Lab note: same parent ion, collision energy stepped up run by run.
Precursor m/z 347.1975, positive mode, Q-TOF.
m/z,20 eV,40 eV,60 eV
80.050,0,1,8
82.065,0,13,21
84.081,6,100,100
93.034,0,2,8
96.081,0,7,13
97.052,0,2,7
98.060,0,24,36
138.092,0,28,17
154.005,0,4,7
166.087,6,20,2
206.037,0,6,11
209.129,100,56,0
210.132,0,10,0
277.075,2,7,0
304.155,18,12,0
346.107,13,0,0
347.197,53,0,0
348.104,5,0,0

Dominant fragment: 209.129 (C11H17N2O2+) at low energy, 84.081 (C5H10N+) at high energy.
Give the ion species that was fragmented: [M+H]+. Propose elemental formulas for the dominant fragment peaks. 304.155 C17H22NO4+, 209.129 C11H17N2O2+, 166.087 C9H12NO2+, 138.092 C8H12NO+, 98.060 C5H8NO+, 96.081 C6H10N+, 84.081 C5H10N+, 82.065 C5H8N+. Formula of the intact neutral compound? C19H26N2O4. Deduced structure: CCOc1ccccc1OC1CCN(C(=O)C2CC(=O)N(C)C2)CC1.
